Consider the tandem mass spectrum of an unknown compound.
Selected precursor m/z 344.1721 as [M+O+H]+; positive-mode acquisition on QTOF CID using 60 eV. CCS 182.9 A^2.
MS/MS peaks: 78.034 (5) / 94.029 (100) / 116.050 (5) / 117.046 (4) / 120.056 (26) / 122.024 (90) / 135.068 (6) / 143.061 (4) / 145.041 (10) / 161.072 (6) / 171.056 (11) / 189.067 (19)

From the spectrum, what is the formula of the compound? C17H21N5O2. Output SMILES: Cc1ccncc1CC(=O)NC1CCOCC1Nc1ccncn1.
